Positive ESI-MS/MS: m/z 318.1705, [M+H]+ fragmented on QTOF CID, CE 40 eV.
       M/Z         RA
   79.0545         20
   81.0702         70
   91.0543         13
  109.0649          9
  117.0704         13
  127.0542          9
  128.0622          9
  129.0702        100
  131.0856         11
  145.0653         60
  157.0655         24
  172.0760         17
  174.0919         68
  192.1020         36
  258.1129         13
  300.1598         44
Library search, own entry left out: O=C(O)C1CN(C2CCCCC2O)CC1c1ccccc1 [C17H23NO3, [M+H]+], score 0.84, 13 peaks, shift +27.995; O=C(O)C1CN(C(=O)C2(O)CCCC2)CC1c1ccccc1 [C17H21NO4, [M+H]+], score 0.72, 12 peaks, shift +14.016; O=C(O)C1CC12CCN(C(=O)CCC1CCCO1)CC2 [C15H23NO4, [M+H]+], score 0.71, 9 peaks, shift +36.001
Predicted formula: C18H23NO4
Which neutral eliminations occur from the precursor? H2O (water) to 300.1598
Structure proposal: CC1CC(C(=O)N2CC(C(=O)O)C(c3ccccc3)C2)CCO1
